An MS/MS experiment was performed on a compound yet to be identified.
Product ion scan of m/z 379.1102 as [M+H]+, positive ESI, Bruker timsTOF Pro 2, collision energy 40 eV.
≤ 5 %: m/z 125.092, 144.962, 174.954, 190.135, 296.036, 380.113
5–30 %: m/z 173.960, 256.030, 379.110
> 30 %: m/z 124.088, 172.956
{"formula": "C18H20Cl2N4O", "smiles": "O=C(c1ccc(Cl)cc1Cl)N1CCCCC1c1nnc2n1CCCC2", "name": "1-(2,4-dichlorobenzoyl)-2-{5H,6H,7H,8H-[1,2,4]triazolo[4,3-a]pyridin-3-yl}piperidine"}
